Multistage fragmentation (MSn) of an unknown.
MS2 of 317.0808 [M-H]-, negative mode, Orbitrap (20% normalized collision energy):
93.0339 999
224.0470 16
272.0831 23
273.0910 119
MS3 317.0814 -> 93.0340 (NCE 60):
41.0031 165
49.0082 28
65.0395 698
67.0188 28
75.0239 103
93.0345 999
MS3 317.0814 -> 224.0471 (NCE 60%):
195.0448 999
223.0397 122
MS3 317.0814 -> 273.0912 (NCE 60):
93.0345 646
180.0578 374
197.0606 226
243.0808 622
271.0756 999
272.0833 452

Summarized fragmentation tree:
C20H13O4- -(C14H8O3)-> C6H5O-
C20H13O4- -(C6H5O)-> C14H8O3-
C20H13O4- -(CO2)-> C19H13O2-
FORMULA: C20H14O4
CLASS: Benzofurans / Benzofuranones
SMILES: O=C1OC(c2ccc(O)cc2)(c2ccc(O)cc2)c2ccccc21
NAME: phenolphthalein
